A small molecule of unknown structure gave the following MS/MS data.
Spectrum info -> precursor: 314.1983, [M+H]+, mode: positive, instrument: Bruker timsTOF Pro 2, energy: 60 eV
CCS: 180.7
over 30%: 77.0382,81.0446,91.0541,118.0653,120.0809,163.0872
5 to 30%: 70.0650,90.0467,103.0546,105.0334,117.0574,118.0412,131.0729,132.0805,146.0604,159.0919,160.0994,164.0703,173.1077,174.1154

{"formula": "C17H23N5O", "name": "4-{4-[3-(1H-pyrazol-4-yl)propyl]piperazin-1-yl}benzamide", "smiles": "NC(=O)c1ccc(N2CCN(CCCc3cn[nH]c3)CC2)cc1"}
